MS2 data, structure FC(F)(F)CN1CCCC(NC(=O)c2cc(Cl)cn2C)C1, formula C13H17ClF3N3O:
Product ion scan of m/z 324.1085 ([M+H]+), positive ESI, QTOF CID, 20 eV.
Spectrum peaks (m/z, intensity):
116.027 3 C5H7ClN+
142.006 71 C6H5ClNO+
166.085 54 C7H11F3N+
209.090 30
225.080 3 C11H14ClN2O+
324.109 100 C13H18ClF3N3O+
Collision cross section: 169.2
